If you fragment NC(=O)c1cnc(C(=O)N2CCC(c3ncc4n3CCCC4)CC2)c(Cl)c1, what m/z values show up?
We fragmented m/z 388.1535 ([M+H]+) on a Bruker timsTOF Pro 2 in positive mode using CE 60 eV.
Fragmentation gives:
[76.019,5][C5H2N+] [81.046,7][C4H5N2+] [107.061,4][C6H7N2+] [111.995,53][C5H3ClN+] [119.061,4][C7H7N2+]
[121.076,6][C7H9N2+] [123.092,21][C7H11N2+] [135.092,13][C8H11N2+] [147.092,23][C9H11N2+] [149.108,30][C9H13N2+]
[155.001,100][C6H4ClN2O+] [161.108,29][C10H13N2+] [162.115,18][C10H14N2+] [173.012,14] [173.108,5][C11H13N2+]
[175.124,6][C11H15N2+] [182.996,21][C7H4ClN2O2+] [189.139,18][C12H17N2+] [232.145,22][C13H18N3O+] [388.154,4][C19H23ClN5O2+]
CCS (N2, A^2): 192.8
